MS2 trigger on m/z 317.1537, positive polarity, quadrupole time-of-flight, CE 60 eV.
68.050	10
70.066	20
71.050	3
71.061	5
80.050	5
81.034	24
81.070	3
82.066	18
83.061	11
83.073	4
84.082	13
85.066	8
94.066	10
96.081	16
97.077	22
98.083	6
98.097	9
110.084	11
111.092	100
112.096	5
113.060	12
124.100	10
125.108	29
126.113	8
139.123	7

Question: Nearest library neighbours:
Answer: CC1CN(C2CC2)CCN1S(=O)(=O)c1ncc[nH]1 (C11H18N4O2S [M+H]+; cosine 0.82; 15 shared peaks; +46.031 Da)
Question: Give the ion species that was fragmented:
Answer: [M+H]+
Question: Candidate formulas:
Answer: C14H24N2O4S (+2.4 ppm), C12H26FO6P (+4.2 ppm), C11H22F2N2O6 (+5.8 ppm); 44 CHNOPSFCl formulas within 10 ppm
Question: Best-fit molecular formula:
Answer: C14H24N2O4S
Question: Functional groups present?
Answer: ester, methoxy, tertiary amine, sulfonamide, piperazine
Question: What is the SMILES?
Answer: COC(=O)C1(CS(=O)(=O)N2CCN(C3CC3)CC2C)CC1
